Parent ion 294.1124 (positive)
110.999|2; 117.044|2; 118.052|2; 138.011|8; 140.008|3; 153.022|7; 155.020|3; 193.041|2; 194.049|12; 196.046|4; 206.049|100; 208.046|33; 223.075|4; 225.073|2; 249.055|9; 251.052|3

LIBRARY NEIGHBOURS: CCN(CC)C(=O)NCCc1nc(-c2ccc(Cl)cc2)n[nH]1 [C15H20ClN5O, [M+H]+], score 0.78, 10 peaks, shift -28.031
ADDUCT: [M+H]+
CANDIDATE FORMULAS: C6H15F4N7S (+1.9 ppm), C13H16ClN5O (+2.7 ppm), C8H16ClF4N5 (+7.1 ppm), C12H17F2NO5 (-8.0 ppm); 33 CHNOPSFCl formulas within 10 ppm
FORMULA: C13H16ClN5O
PRECURSOR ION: C13H17ClN5O+
SMILES: CCNC(=O)NCCc1nc(-c2ccc(Cl)cc2)n[nH]1
INSTRUMENT: Bruker timsTOF Pro 2
COLLISION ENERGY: 40 eV
CCS: 169.5
